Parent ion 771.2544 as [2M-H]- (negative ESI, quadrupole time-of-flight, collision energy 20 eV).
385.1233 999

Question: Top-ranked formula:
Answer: C20H22N2O4S
